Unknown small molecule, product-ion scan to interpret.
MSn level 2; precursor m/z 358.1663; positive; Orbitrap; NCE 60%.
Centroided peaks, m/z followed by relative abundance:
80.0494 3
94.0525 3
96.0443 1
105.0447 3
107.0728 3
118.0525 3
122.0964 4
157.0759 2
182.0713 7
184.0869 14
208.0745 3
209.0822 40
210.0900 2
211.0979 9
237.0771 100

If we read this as [M+H]+, the neutral should be 358.1663 - 1.0073 = 357.1590 Da.
28 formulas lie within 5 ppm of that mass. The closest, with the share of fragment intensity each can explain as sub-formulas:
C21H19N5O +0.2 ppm, 100%
C18H20FN5O2 -3.0 ppm, 100%
C9H22F2N9O2P -3.3 ppm, 96%
Rather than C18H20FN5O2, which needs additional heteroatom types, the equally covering C21H19N5O is selected (+0.2 ppm, RDBE 15).
Reading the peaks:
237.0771 C13H9N4O+, loss of C8H11N
211.0979 C12H11N4+, loss of C9H9NO
209.0822 C12H9N4+, loss of C9H11NO
122.0964 C8H12N+, loss of C13H8N4O
118.0525 C7H6N2+, loss of C14H14N3O
Substructures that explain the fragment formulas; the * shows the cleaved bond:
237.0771 *C(=O)Nc1c(-c2ccncc2)nc2ccccn12
211.0979 *Nc1c(-c2ccncc2)nc2ccccn12
209.0822 *Nc1c(-c2ccncc2)nc2ccccn12
122.0964 *Nc1ccc(C)c(C)c1
Answer: 1-(3,4-DIMETHYLPHENYL)-3-[2-(PYRIDIN-4-YL)IMIDAZO[1,2-A]PYRIDIN-3-YL]UREA; C21H19N5O; c1cccc2nc(-c3ccncc3)c(NC(=O)Nc3ccc(C)c(C)c3)n12
